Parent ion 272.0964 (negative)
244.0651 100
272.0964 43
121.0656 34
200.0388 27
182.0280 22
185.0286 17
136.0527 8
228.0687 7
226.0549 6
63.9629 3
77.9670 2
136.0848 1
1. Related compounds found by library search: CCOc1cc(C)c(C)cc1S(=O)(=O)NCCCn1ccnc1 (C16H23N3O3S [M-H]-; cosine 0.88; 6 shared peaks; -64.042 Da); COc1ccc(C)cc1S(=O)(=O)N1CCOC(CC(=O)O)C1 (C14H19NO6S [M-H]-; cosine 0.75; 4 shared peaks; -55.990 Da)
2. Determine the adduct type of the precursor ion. [M-H]-
3. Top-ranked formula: C12H19NO4S
4. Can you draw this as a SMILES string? CCOc1cc(C)c(C)cc1S(=O)(=O)NCCO
5. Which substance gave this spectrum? 2-ethoxy-N-(2-hydroxyethyl)-4,5-dimethylbenzene-1-sulfonamide
6. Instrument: Bruker timsTOF Pro 2
7. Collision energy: 20/40/60 eV combined
8. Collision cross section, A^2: 164.2
